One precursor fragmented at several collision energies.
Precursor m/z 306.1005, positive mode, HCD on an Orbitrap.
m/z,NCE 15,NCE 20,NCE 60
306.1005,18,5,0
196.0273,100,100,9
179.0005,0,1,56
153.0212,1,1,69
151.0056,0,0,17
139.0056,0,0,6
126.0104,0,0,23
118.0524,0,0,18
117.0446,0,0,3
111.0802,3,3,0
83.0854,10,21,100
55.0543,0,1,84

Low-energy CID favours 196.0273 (C8H7ClN3O+), whereas high-energy CID favours 83.0854 (C6H11+).
adduct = [M+H]+
fragments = 196.0273 C8H7ClN3O+, 179.0005 C8H4ClN2O+, 153.0212 C7H6ClN2+, 151.0056 C7H4ClN2+, 118.0524 C7H6N2+, 83.0854 C6H11+, 55.0543 C4H7+
formula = C15H16ClN3O2
smiles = c1(Cl)ccccc1-c1nnc(NC(=O)C2CCCCC2)o1
